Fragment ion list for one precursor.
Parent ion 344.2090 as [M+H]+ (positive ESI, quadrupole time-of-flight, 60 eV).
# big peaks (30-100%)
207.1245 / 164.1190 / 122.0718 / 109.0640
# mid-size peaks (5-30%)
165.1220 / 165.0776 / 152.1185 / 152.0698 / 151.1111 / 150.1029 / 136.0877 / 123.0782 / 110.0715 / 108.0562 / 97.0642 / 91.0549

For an [M+H]+ ion, the uncharged species has mass 344.2090 - 1.0073 = 343.2017 Da.
28 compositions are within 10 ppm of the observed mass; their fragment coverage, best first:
C15H26FN5O3 -0.7 ppm, 100%
C16H30N3O3P -2.2 ppm, 100%
C18H25N5O2 +2.6 ppm, 100%
C15H29N5O2S -7.2 ppm, 100%
Fragment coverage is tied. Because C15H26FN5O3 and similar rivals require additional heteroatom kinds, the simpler C18H25N5O2 is chosen (+2.6 ppm; RDBE 9).
Reading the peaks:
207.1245 C10H15N4O+, loss of C8H11NO
164.1190 C9H14N3+, loss of C9H12N2O2
152.1185 C8H14N3+, loss of C10H12N2O2
136.0877 C7H10N3+, loss of C11H16N2O2
122.0718 C6H8N3+, loss of C12H18N2O2
110.0715 C5H8N3+, loss of C13H18N2O2
109.0640 C7H9O+, loss of C11H17N5O
108.0562 C5H6N3+, loss of C13H20N2O2
91.0549 C7H7+, loss of C11H19N5O2; benzyl/tropylium
Fragment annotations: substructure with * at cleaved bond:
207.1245 *C(=O)NCCc1nnc2n1CCCCC2
164.1190 *CCc1nnc2n1CCCCC2
152.1185 *Cc1nnc2n1CCCCC2
136.0877 *c1nnc2n1CCCCC2
Confirmed: COc1ccccc1CNC(=O)NCCc1nnc2n1CCCCC2 (C18H25N5O2).
